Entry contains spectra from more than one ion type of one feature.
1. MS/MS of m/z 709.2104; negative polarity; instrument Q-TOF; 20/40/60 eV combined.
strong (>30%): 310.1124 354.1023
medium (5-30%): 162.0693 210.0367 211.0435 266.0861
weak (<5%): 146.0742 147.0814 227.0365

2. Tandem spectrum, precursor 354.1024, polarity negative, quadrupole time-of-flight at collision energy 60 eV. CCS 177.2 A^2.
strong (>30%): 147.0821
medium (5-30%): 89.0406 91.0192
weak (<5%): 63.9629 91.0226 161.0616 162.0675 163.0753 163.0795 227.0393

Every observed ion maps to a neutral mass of 355.1088 from 709.2104 as [2M-H]-; 355.1097 from 354.1024 as [M-H]-.
formula	C16H21NO6S
fragments	from the [2M-H]- precursor, 354.1023 C16H20NO6S-; 310.1124 C15H20NO4S-; 266.0861 C13H16NO3S-; 211.0435 C10H11O3S-; 147.0814 C10H11O-
smiles	CC1OCCN(S(=O)(=O)c2cccc3c2OC(C)(C)C3)C1C(=O)O
